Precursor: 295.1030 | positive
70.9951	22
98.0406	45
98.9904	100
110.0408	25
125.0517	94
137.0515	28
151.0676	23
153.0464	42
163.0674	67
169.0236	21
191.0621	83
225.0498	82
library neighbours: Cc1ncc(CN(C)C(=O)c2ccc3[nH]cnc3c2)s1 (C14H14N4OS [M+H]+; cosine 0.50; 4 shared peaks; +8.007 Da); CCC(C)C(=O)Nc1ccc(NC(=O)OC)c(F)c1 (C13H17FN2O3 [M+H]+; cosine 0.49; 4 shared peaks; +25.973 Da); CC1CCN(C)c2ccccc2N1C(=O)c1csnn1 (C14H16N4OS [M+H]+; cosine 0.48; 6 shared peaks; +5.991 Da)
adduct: [M+H]+
formula: C13H15FN4OS
rdbe: 8
smiles: c1(NC(C)C)cc(F)ccc1NC(=O)c1snnc1C
instrument: Bruker timsTOF Pro 2
collision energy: stepped 20/40/60 eV
ccs: 166.3
